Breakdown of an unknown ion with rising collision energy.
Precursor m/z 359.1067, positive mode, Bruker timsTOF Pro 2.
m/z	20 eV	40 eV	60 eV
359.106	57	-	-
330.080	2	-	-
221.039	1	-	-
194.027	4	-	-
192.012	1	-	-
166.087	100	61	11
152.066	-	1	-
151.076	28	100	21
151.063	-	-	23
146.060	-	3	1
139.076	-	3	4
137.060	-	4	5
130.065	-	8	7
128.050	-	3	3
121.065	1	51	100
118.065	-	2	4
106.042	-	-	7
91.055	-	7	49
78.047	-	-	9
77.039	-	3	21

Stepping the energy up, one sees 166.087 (C9H12NO2+) lose its lead to 121.065 (C8H9O+).
- Which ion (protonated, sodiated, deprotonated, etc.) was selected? [M+H]+
- Peak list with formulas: 166.087 C9H12NO2+; 151.076 C9H11O2+; 151.063 C8H9NO2+; 121.065 C8H9O+; 91.055 C7H7+; 77.039 C6H5+
- Which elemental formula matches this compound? C18H18N2O4S
- Structure, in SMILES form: COc1ccc(CNS(=O)(=O)c2cnc3ccccc3c2)c(OC)c1
